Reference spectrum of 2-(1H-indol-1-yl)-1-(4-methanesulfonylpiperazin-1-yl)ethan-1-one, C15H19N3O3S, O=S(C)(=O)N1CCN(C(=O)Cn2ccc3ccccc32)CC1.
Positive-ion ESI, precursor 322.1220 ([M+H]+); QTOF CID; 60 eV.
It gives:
77.0386  14 C6H5+; 103.0544  22; 117.0577  4 C8H7N+; 128.0500  6 C9H6N+; 130.0656  100 C9H8N+; 173.0164  2
CCS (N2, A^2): 167.6
